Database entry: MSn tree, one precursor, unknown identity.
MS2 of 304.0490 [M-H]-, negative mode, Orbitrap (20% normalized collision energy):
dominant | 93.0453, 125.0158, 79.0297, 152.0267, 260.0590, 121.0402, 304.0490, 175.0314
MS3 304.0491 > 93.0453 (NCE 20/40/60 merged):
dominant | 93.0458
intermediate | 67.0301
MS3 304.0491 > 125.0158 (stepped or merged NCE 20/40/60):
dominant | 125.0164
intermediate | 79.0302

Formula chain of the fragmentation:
C14H11ClN3O3- -(C7H5N3O3)-> C7H6Cl-
Formula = C14H12ClN3O3
Smiles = c1(CN(CC(=O)O)C(=O)c2ccnnc2)ccc(Cl)cc1
